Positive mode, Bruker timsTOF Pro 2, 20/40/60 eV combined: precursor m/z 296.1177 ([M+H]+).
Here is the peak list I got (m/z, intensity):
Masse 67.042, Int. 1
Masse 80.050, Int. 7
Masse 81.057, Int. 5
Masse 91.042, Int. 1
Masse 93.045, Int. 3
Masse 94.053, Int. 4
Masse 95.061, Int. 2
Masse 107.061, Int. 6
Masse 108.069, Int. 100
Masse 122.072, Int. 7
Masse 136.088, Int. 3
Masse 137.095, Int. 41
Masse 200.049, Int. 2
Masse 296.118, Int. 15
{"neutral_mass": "295.1103", "precursor_ion": "C12H18N5O2S+", "fragments": "122.072 C6H8N3+, 108.069 C6H8N2+, 80.050 C5H6N+", "formula": "C12H17N5O2S", "rdbe": "7", "groups": "sulfonamide; pyridine; pyrazole", "smiles": "CCn1cc(S(=O)(=O)Nc2cccnc2N(C)C)cn1"}
